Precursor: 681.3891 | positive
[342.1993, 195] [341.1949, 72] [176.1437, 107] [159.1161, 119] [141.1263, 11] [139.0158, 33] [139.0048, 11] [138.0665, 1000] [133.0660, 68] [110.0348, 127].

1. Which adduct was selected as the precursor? [2M+H]+
2. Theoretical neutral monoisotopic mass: 340.1899
3. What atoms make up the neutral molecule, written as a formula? C19H24N4O2
4. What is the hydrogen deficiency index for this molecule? 10
5. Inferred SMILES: c1nn(CC)cc1NC(=O)C(=O)N1CCCC1c1cccc(C)c1C
6. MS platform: Bruker timsTOF Pro 2
7. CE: 60 eV
8. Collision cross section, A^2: 278.9
